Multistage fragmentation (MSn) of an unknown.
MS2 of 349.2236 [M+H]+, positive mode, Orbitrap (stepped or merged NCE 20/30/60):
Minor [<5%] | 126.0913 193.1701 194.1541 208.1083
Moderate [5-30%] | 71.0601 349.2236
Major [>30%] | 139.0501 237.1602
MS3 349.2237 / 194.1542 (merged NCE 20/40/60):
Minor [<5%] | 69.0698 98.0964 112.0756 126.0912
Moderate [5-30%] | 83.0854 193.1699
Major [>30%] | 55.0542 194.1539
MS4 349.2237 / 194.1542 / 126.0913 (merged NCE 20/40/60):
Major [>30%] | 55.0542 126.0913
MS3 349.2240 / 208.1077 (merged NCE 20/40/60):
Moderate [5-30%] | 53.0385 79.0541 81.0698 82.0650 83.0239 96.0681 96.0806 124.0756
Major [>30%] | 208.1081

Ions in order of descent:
C18H29N4O3+, minus C6H9N3O2 gives C12H20NO+, minus C5H8 gives C7H12NO+
C18H29N4O3+, minus C8H15NO gives C10H14N3O2+
{"formula": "C18H28N4O3", "smiles": "COc1nn(C)cc1C(=O)N1CCC(C(=O)N2CCCC(C)C2)CC1"}
